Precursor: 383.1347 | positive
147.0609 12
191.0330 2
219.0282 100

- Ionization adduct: [M+H]+
- Top-ranked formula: C20H19FN4OS
- Which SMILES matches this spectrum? Cc1cc(C(=O)N2CCN(c3cnccn3)CC2)sc1-c1ccc(F)cc1
- Instrument: Bruker timsTOF Pro 2
- Which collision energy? 40 eV
- CCS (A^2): 192.2
